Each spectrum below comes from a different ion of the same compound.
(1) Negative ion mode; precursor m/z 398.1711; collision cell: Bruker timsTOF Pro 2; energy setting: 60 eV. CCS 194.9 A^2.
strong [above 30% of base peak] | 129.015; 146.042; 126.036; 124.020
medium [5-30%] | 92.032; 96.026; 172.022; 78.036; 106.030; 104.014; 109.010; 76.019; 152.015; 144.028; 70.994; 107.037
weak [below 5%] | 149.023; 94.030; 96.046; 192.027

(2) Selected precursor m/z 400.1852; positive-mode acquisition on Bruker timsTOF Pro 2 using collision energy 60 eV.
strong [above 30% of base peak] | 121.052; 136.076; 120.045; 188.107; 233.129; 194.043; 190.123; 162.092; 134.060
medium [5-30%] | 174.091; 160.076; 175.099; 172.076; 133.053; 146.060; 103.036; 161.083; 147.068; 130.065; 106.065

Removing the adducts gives 399.1784 from 398.1711 as [M-H]-, 399.1779 from 400.1852 as [M+H]+.
formula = C19H24F3N3O3
fragments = from the [M-H]- precursor, 172.022 C7H4F2NO2-, 146.042 C6H6F2NO-, 129.015 C6H3F2O-, 126.036 C6H5FNO-, 92.032 C3H4F2N-
smiles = COc1ccccc1N1CCC(CNC(=O)C2CCC(C(F)(F)F)NC2=O)C1
